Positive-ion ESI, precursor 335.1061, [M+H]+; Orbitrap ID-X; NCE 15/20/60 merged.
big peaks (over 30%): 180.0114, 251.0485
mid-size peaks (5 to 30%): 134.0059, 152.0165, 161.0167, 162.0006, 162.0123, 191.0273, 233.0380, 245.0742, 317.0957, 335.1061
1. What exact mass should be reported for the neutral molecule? 334.0987
2. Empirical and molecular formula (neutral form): C16H18N2O4S
3. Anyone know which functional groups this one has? carboxylic acid, amide, benzene ring, thiazole
4. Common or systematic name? 3-[1-(1,3-benzothiazol-4-yl)-N-(oxan-4-yl)formamido]propanoic acid
5. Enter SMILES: O=C(O)CCN(C(=O)c1cccc2scnc12)C1CCOCC1
